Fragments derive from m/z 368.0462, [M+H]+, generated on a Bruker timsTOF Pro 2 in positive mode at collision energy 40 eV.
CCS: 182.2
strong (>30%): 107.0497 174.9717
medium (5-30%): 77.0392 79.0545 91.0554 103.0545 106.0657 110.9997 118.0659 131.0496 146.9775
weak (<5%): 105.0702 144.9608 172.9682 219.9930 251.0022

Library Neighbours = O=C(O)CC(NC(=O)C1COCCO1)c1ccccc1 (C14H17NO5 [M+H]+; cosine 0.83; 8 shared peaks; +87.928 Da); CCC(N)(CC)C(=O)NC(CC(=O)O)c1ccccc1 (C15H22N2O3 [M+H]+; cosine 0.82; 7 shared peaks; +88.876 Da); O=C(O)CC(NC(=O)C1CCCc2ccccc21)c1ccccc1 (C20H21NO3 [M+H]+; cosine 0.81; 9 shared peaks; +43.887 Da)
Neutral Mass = 367.0378
Formula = C17H15Cl2NO4
Precursor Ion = C17H16Cl2NO4+
Fragments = 174.9717 C7H5Cl2O+, 146.9775 C6H5Cl2+, 131.0496 C9H7O+, 118.0659 C8H8N+, 110.9997 C6H4Cl+, 107.0497 C7H7O+, 106.0657 C7H8N+, 79.0545 C6H7+
Diagnostic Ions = 91.0554 = benzyl/tropylium; 77.0392 = phenyl
Smiles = O=C(O)CC(NC(=O)COc1ccc(Cl)cc1Cl)c1ccccc1
